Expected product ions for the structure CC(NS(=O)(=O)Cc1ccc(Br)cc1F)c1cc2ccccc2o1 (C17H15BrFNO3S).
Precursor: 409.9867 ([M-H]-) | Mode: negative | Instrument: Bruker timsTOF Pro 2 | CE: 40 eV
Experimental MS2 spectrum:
m/z | 63.9631 | 64.9706 | 78.9185 | 116.0495 | 117.0352 | 163.9934 | 186.9556 | 186.9627 | 207.9754 | 207.9803 | 235.9701 | 244.9110 | 244.9145 | 245.9267 | 324.0057 | 342.0123
Int. | 0.43 | 0.08 | 1.00 | 0.07 | 0.92 | 0.03 | 0.37 | 0.12 | 0.25 | 0.09 | 0.15 | 0.05 | 0.11 | 0.04 | 0.03 | 0.07
CCS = 183.0
